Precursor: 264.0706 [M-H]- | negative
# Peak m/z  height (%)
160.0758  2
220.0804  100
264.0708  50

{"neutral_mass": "265.0773", "formula": "C13H15NO3S", "neutral_losses": "CO2 (carbon dioxide) to 220.0804", "smiles": "O=C(O)c1cccc(C(=O)N2CCCSCC2)c1", "name": "3-(1,4-thiazepane-4-carbonyl)benzoic acid", "instrument": "Bruker timsTOF Pro 2", "collision_energy": "20 eV", "ccs": "165.4"}
